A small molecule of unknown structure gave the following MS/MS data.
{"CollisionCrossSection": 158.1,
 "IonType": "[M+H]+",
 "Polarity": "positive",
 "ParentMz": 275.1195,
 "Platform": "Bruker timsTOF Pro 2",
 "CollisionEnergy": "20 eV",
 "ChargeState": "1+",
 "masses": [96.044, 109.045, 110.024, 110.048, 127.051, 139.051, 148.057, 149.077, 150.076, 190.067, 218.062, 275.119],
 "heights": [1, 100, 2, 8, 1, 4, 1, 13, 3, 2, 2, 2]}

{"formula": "C15H15FN2O2", "rdbe": "9", "smiles": "c1ccc(CN(C(=O)c2cc(C)on2)C2CC2)c(F)c1"}
